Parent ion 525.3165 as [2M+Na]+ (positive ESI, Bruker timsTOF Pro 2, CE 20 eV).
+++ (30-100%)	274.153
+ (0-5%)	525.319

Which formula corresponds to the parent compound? C13H21N3O2
Product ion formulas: 274.153 C13H21N3NaO2+
Rings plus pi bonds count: 5
